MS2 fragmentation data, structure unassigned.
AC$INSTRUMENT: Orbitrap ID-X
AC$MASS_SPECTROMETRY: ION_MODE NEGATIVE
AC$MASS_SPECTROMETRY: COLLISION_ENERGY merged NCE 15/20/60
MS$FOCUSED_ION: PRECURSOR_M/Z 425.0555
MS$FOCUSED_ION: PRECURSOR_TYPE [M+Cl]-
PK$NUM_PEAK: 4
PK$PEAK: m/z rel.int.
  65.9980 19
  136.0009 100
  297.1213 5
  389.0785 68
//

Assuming [M+Cl]-, subtracting the adduct gives 425.0555 - 34.9694 = 390.0861 Da for the neutral.
Accurate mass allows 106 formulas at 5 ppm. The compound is C16H17F3N2O4S (0.0 ppm, 8 rings plus double bonds).
With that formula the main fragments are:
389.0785 C16H16F3N2O4S-, loss of hydrogen chloride (ClH)
136.0009 C4HF3NO-, loss of C12H16ClNO3S
65.9980 C3NO-, loss of C13H17ClF3NO3S
Fragment-to-structure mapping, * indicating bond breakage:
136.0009 *c1cc(C(F)(F)F)on1
65.9980 *c1cc(*)on1
Assigned: N-[2-(CYCLOHEX-1-EN-1-YL)ETHYL]-5-[5-(TRIFLUOROMETHYL)-1,2-OXAZOL-3-YL]FURAN-2-SULFONAMIDE / C16H17F3N2O4S / O=S(=O)(NCCC1=CCCCC1)c1ccc(-c2cc(C(F)(F)F)on2)o1
